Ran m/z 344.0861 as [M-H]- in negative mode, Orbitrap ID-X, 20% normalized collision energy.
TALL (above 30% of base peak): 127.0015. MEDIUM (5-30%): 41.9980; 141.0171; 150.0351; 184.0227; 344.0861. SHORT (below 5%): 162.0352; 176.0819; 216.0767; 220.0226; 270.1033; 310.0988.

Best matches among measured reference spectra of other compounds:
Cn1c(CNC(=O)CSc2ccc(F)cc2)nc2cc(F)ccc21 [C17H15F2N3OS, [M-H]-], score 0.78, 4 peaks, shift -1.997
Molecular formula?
C17H16FN3O2S
Assign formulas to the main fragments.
176.0819 C9H10N3O-, 141.0171 C7H6FS-, 127.0015 C6H4FS-, 41.9980 CNO-
Best-matching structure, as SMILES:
Cn1nccc1-c1ccc(CNC(=O)CSc2ccc(F)cc2)o1
